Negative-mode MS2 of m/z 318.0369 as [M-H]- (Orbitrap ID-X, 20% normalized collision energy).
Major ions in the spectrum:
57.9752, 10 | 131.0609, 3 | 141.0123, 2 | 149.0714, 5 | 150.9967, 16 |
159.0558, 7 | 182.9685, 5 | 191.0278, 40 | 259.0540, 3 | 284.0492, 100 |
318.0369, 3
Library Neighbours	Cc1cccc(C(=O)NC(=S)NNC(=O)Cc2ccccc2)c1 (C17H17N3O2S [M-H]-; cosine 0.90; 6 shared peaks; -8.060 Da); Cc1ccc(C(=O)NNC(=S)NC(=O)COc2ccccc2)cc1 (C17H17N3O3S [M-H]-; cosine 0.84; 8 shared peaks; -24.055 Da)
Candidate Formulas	C11H11F2N3O4S (+1.1 ppm), C8H16Cl2FN5OS (+1.6 ppm), C7H16ClFN5O2PS (+2.2 ppm), C14H13N3O2S2 (-2.3 ppm); 38 CHNOPSFCl formulas within 5 ppm
Formula	C14H13N3O2S2
Precursor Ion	C14H12N3O2S2-
Smiles	Cc1cccc(C(=O)NNC(=S)NC(=O)c2cccs2)c1
